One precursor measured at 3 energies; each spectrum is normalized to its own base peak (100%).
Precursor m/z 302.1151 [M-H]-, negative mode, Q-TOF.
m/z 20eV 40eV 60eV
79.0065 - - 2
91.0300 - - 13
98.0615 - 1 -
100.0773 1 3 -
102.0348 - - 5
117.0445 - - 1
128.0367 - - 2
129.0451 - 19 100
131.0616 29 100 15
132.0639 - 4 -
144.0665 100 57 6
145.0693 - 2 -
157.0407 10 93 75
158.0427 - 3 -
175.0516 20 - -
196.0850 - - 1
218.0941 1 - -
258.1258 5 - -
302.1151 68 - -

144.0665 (C6H10NO3-) is most intense at low collision energy but is overtaken by 129.0451 (C8H5N2-) at high collision energy.
Q: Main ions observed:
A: 157.0407 C9H5N2O-; 144.0665 C6H10NO3-; 131.0616 C8H7N2-; 129.0451 C8H5N2-
Q: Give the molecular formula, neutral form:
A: C15H17N3O4
Q: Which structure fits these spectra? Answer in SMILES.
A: O=C(O)CC1CN(C(=O)Cc2cn3ccccc3n2)CCO1
